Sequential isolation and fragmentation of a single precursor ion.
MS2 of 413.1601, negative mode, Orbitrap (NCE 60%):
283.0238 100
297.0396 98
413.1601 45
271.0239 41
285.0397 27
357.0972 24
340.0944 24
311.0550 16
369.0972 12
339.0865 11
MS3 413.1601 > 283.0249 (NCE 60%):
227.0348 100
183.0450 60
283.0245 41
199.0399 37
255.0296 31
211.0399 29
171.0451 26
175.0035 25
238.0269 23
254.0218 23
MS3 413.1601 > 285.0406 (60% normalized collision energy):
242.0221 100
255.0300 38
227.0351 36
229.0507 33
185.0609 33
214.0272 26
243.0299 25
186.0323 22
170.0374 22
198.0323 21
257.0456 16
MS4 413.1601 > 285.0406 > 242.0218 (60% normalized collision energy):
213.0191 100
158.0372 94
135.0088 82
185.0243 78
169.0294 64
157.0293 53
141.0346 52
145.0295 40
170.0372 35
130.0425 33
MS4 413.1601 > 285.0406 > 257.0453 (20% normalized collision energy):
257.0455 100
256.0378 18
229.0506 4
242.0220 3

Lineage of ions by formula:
C23H25O7- -(C8H18O)-> C15H7O6-
C23H25O7- -(C8H16O)-> C15H9O6- -(C2H3O)-> C13H6O5-
C23H25O7- -(C8H16O)-> C15H9O6- -(CO)-> C14H9O5-
- What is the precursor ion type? [M-H]-
- Determine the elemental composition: C23H26O7
- Class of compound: Organoheterocyclic compounds > Benzopyrans
- Identify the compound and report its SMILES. CC(C)=CCc1c(O)cc2oc3cc(O)c(O)c(CCC(C)(C)O)c3c(=O)c2c1O
- Name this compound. Garcinone C
